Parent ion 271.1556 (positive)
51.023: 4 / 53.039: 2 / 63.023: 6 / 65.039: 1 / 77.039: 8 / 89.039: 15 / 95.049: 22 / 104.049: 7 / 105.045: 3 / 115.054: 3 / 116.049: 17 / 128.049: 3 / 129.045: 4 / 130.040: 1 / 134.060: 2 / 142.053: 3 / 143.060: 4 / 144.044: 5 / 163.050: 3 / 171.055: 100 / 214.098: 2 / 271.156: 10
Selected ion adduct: [M+H]+. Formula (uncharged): C15H18N4O. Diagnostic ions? 77.039 = phenyl. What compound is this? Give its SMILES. CC1CN(C(=O)c2cnn(-c3ccccc3)c2)CCN1. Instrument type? Orbitrap ID-X, MSn scans merged into one pseudo-MS2. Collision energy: NCE 20/30/40/60 merged.
